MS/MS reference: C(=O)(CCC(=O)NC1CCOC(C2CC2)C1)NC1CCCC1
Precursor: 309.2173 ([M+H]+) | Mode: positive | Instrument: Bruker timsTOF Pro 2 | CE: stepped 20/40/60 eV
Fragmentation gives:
MINOR (≤ 5 %): m/z 69.070 [C5H9+]	82.029 [C4H4NO+]	83.050 [C5H7O+]	95.086 [C7H11+]	142.124 [C8H16NO+]
INTERMEDIATE (5–30 %): m/z 72.045 [C3H6NO+]	77.039 [C6H5+]	81.070 [C6H9+]	105.071 [C8H9+]	125.097 [C8H13O+]	185.129 [C9H17N2O2+]	224.128 [C12H18NO3+]
DOMINANT (> 30 %): m/z 79.054 [C6H7+]	91.055 [C7H7+]	100.040 [C4H6NO2+]	107.086 [C8H11+]	168.103 [C9H14NO2+]	309.218 [C17H29N2O3+]
Ion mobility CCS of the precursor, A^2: 180.6
